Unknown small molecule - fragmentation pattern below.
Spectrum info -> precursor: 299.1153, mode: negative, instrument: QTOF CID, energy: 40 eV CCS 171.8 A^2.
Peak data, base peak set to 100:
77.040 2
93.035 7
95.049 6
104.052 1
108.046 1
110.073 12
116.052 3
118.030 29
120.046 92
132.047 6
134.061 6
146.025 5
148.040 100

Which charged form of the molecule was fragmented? [M-H]-. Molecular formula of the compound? C15H16N4O3. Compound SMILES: Cc1cc(NC(=O)CN2C(=O)COc3ccccc32)n(C)n1. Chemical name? N-(1,3-dimethyl-1H-pyrazol-5-yl)-2-(3-oxo-3,4-dihydro-2H-1,4-benzoxazin-4-yl)acetamide.
